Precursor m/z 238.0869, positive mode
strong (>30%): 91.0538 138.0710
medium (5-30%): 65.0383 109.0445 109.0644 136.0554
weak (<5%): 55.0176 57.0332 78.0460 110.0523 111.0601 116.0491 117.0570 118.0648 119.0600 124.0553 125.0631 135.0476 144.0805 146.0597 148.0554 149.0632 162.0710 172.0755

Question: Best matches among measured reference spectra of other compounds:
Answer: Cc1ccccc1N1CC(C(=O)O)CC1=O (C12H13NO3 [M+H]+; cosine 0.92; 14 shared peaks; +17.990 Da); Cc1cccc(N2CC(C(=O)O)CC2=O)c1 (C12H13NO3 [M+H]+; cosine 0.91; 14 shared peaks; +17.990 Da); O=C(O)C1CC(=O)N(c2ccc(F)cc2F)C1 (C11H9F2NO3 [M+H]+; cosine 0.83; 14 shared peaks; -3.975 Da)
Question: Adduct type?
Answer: [M+H]+
Question: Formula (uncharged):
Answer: C12H12FNO3
Question: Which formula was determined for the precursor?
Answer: C12H13FNO3+
Question: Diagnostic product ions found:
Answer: 109.0445 = fluorobenzyl
Question: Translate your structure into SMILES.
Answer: c1c(C)ccc(N2CC(C(=O)O)CC2=O)c1F
Question: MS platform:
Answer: Orbitrap ID-X
Question: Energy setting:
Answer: NCE 60%
